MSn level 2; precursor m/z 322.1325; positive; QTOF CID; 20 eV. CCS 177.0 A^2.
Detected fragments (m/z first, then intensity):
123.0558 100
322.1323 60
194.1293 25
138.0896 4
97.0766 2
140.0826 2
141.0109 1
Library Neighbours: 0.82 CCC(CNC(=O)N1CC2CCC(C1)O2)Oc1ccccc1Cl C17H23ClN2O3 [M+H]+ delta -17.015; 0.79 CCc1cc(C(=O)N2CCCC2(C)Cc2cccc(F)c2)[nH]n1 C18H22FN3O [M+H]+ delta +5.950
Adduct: [M+H]+
Formula: C16H20ClN3O2
Smiles: c1ccc(OC(CC)CNC(=O)c2cn(C)nc2C)c(Cl)c1
Name: N-[2-(2-chlorophenoxy)butyl]-1,3-dimethyl-1H-pyrazole-4-carboxamide
